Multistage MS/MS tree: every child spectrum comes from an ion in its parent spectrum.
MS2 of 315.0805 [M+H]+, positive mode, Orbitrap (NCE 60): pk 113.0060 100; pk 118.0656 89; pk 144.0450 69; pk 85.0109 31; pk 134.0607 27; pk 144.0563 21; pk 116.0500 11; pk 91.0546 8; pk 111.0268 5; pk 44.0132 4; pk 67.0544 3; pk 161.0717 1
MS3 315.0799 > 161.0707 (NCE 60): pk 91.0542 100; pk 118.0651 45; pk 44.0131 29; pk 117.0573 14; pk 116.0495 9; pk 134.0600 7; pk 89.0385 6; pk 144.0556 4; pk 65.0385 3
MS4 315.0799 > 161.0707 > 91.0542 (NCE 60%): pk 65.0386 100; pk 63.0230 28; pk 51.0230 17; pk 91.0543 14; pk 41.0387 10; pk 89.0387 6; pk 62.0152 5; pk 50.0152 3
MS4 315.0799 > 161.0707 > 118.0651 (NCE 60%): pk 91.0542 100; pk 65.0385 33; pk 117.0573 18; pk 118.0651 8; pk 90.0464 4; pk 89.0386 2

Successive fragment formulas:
C16H15N2O3S+ -(C7H6O2S)-> C9H9N2O+ -(CHNO)-> C8H8N+
formula	C16H14N2O3S
smiles	O=C(O)CC(NC(=O)c1ccc2cc[nH]c2c1)c1cccs1
name	3-[(1H-indol-6-yl)formamido]-3-(thiophen-2-yl)propanoic acid
